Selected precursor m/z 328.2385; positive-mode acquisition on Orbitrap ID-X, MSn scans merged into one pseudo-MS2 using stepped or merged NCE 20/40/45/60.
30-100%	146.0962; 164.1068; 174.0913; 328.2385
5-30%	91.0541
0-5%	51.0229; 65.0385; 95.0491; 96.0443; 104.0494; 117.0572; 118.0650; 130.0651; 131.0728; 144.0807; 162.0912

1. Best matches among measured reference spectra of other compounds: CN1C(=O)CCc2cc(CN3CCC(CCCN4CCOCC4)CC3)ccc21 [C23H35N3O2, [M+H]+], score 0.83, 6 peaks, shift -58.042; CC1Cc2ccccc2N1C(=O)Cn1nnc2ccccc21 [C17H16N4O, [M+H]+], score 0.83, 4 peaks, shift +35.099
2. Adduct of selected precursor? [M+H]+
3. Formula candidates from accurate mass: C20H29N3O (+0.5 ppm), C10H27F2N9O (+1.7 ppm), C17H30FN3O2 (-3.0 ppm), C18H34NO2P (-4.6 ppm); 6 CHNOPSFCl formulas within 5 ppm
4. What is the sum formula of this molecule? C20H29N3O
5. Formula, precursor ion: C20H30N3O+
6. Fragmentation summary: 174.0913 C11H12NO+; 164.1068 C10H14NO+; 162.0912 C10H12NO+; 146.0962 C10H12N+; 118.0650 C8H8N+; 104.0494 C7H6N+; 95.0491 C6H7O+; 91.0541 C7H7+
7. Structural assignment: O=C(c1cccc(N2CCCC2)c1)N1CCCC(C2CCNC2)C1
